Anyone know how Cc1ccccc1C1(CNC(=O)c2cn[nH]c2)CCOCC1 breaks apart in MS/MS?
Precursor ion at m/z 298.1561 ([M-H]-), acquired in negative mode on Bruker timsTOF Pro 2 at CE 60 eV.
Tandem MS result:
66.022 11 C3H2N2-
67.030 7 C3H3N2-
94.017 100 C4H2N2O-
95.039 2
122.036 3 C5H4N3O-
